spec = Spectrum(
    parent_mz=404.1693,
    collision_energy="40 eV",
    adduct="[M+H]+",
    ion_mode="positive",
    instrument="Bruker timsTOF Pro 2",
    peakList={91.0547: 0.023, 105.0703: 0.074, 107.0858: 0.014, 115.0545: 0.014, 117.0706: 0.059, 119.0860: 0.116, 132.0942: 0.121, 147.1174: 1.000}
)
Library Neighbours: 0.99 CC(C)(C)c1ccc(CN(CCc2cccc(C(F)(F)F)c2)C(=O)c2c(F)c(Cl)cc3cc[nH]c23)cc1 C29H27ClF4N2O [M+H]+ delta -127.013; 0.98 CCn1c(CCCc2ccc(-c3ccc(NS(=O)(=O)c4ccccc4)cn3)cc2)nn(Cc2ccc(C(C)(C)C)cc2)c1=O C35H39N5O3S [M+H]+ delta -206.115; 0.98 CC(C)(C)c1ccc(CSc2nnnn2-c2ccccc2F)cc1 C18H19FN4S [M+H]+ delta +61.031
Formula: C22H26FNO3S
Fragments: 119.0860 C9H11+
Diagnostic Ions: 91.0547 = benzyl/tropylium
Groups: amide; sulfone; benzene ring; aryl fluoride
Smiles: CC(C)(C)c1ccc(CN(C(=O)c2ccccc2F)C2CCS(=O)(=O)C2)cc1
